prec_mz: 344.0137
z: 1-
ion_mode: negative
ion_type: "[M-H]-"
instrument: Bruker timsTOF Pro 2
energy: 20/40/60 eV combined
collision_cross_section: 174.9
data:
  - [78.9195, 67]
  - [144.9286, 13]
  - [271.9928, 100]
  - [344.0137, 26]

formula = C13H16BrNO5
fragments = 271.9928 C10H11BrNO3-, 144.9286 C4H2BrO-, 78.9195 Br-
diagnostic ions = 78.9195 = bromide
smiles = O=C(O)CCN(CC1CCCO1)C(=O)c1ccc(Br)o1
